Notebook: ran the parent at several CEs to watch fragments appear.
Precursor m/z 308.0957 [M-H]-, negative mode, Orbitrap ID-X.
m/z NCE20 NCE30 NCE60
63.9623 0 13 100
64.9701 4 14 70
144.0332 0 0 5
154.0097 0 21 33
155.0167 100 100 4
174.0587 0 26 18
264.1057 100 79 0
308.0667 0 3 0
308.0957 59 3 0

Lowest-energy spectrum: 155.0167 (C7H7O2S-) on top. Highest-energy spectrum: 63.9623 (O2S-) on top.
Fragments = 264.1057 C14H18NO2S-, 174.0587 C7H12NO2S-, 155.0167 C7H7O2S-, 154.0097 C7H6O2S-, 64.9701 HO2S-, 63.9623 O2S-
Formula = C15H19NO4S
Smiles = CC1=CC(C)CN(S(=O)(=O)c2ccc(C(=O)O)c(C)c2)C1
